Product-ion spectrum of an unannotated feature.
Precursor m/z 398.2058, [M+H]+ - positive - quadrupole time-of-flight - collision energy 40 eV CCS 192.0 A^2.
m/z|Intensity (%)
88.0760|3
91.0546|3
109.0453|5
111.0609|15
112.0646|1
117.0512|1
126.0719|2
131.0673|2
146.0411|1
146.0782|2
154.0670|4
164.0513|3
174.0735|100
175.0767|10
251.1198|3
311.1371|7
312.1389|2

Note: [M+H]+ assumed; M = 398.2058 - 1.0073 = 397.1985 Da.
Of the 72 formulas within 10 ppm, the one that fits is C20H26F3N3O2 (+2.0 ppm, RDBE 8).
Main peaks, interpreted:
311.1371 C16H18F3N2O+, loss of morpholine (C4H9NO)
111.0609 C7H8F+, loss of C13H19F2N3O2
109.0453 C7H6F+, loss of C13H21F2N3O2; fluorobenzyl
Confirmed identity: 1,1-difluoro-N-[2-(2-fluorophenyl)-2-(morpholin-4-yl)ethyl]-6-azaspiro[2.5]octane-6-carboxamide, C20H26F3N3O2, O=C(NCC(c1ccccc1F)N1CCOCC1)N1CCC2(CC1)CC2(F)F
